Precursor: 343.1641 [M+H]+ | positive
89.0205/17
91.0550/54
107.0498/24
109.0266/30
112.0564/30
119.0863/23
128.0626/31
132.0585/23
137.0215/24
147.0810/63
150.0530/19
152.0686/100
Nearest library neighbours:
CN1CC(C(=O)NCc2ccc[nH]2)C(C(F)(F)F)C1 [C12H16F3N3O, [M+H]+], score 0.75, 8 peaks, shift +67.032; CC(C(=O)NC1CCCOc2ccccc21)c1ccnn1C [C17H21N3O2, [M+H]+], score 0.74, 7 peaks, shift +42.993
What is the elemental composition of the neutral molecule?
C17H21F3N2O2
Can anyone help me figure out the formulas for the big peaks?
152.0686 C6H9F3N+; 150.0530 C6H7F3N+; 147.0810 C10H11O+; 137.0215 C5H4F3O+; 128.0626 C10H8+; 109.0266 C4H4F3+; 89.0205 C4H3F2+
Translate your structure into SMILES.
CN1CC(C(=O)NCCc2ccc3c(c2)CCO3)C(C(F)(F)F)C1
Which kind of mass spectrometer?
Bruker timsTOF Pro 2
Energy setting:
60 eV
CCS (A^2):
170.9
